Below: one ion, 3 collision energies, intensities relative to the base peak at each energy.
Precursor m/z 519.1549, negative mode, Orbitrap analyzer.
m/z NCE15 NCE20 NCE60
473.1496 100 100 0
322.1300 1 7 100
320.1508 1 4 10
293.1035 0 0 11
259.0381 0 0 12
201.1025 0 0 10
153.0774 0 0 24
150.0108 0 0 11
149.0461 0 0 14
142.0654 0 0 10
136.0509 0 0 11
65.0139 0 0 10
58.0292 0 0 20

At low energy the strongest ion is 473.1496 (C25H22ClN6O2-), but at high energy 322.1300 (C17H16N5O2-) outgrows it.
adduct: [M+HCOO]-
fragments: 473.1496 C25H22ClN6O2-, 322.1300 C17H16N5O2-, 293.1035 C16H13N4O2-, 149.0461 C6H5N4O-, 58.0292 C2H4NO-
formula: C25H23ClN6O2
smiles: O=C(CCCc1nnc2c(=O)n(-c3ccc(Cl)cc3)ccn12)NCCc1c[nH]c2ccccc12
name: 4-[7-(4-CHLOROPHENYL)-8-OXO-7H,8H-[1,2,4]TRIAZOLO[4,3-A]PYRAZIN-3-YL]-N-[2-(1H-INDOL-3-YL)ETHYL]BUTANAMIDE
